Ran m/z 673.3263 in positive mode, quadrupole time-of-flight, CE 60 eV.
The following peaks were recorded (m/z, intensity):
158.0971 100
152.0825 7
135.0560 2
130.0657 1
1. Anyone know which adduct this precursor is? [2M+H]+
2. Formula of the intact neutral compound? C19H20N4O2
3. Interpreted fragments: 158.0971 C11H12N+, 152.0825 C7H10N3O+
4. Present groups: amide; urea; benzene ring; indole
5. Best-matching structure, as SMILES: CCn1cc(CC(=O)Nc2ccc(NC(N)=O)cc2)c2ccccc21
